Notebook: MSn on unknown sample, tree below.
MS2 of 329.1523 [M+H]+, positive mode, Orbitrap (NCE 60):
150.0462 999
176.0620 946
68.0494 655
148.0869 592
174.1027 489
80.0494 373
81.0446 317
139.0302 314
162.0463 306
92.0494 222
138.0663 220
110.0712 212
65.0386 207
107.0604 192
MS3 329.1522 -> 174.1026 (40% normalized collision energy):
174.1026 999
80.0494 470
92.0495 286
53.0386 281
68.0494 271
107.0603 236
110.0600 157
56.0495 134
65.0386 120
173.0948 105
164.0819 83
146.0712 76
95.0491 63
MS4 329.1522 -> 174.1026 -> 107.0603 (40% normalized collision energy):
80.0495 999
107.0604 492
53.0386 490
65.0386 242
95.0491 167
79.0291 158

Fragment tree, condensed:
C16H18FN6O+ -(C6H6FN3O)-> C10H12N3+ -(C4H5N)-> C6H7N2+
Formula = C16H17FN6O
Smiles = N#Cc1cnc(NCC2CCC(c3nc(C4CC4)n[nH]3)O2)c(F)c1
